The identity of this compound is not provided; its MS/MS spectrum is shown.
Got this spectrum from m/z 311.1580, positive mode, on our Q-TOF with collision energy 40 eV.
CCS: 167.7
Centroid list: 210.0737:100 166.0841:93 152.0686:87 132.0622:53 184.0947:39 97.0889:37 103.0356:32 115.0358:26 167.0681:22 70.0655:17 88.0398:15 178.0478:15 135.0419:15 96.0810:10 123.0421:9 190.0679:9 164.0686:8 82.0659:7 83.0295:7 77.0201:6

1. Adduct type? [M+H]+
2. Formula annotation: C13H21F3N2O3
3. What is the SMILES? C(=O)(NCC1CCCO1)N1CCC(OC)(C(F)(F)F)CC1
